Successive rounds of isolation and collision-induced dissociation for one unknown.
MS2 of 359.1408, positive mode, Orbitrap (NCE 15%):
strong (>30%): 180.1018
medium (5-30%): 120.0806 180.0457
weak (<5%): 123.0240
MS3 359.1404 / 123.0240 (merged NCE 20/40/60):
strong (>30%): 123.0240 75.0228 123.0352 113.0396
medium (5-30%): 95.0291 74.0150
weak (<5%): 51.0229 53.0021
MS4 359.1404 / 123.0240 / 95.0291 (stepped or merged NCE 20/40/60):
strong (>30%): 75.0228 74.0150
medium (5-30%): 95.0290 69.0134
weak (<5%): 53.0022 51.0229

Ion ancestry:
C19H20FN2O4+, minus C12H16N2O3 gives C7H4FO+, minus CO gives C6H4F+
1. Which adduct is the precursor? [M+H]+
2. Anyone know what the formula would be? C19H19FN2O4
3. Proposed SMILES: COC(=O)C(Cc1ccccc1)NC(=O)CNC(=O)c1ccc(F)cc1
